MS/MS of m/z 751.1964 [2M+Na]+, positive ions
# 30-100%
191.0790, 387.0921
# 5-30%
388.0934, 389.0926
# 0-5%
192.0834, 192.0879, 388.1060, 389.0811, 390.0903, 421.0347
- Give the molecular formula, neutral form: C16H20N4O2S2
- What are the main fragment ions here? 387.0921 C16H20N4NaO2S2+; 191.0790 C8H12N2NaO2+
- What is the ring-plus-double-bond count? 9
- Which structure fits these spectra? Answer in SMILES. Cc1sc2ncnc(SCCC(=O)NC3CCCNC3=O)c2c1C
- MS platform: Bruker timsTOF Pro 2
- Energy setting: 40 eV
- CCS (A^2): 257.1
